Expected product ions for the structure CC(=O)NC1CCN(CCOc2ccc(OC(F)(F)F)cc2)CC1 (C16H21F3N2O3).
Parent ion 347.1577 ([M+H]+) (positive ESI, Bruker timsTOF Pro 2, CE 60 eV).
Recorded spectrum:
strong (>30%): 96.0818 91.0552 82.0663 83.0737
medium (5-30%): 110.0976 95.0301 205.0476 119.0501 109.0462 108.0813 177.0164 161.0223 234.0737 175.0370 81.0584
weak (<5%): 80.0510 101.0391 177.0532 111.0616 75.0241
